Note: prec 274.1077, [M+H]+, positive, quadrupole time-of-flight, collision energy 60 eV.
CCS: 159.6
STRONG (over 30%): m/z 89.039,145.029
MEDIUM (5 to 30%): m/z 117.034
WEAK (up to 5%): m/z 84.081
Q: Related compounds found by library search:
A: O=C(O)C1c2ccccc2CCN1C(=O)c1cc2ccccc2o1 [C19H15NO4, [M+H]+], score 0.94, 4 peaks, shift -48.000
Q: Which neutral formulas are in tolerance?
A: C15H15NO4 (+1.2 ppm), C8H12FN7O3 (+6.8 ppm), C8H20FN3O2S2 (+8.5 ppm), C9H20ClNO6 (+9.2 ppm); 24 CHNOPSFCl formulas within 10 ppm
Q: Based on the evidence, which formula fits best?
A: C15H15NO4
Q: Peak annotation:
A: 145.029 C9H5O2+; 117.034 C8H5O+; 89.039 C7H5+; 84.081 C5H10N+
Q: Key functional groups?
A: carboxylic acid, amide, benzene ring, piperidine, furan
Q: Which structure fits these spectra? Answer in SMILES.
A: N1(C(=O)c2coc3ccccc23)CCCCC1C(=O)O
